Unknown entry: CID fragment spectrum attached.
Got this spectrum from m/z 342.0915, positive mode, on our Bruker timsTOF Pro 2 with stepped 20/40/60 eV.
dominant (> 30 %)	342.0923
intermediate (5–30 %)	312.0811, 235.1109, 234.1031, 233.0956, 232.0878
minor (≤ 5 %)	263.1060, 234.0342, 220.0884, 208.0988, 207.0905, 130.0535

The [M+H]+ assignment implies a neutral mass of 342.0915 - 1.0073 = 341.0842 Da.
10 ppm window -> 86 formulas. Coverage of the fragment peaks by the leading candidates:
C14H16FN3O4S -1.0 ppm, 100%
C17H15N3O3S +2.4 ppm, 100%
C15H20NO4PS -2.5 ppm, 100%
Tied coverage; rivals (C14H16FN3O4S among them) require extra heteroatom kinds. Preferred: C17H15N3O3S, +2.4 ppm, RDBE 12.
Proposed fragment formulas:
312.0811 C16H14N3O2S+, loss of formaldehyde (CH2O)
263.1060 C16H13N3O+, loss of CH3O2S
234.1031 C15H12N3+, loss of C2H4O3S
232.0878 C15H10N3+, loss of C2H6O3S
220.0884 C14H10N3+, loss of C3H6O3S
130.0535 C8H6N2+, loss of C9H10NO3S
Best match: c12cc(S(C)(=O)=O)ccc1ncnc2Nc1ccc2c(c1)COC2 [C17H15N3O3S]
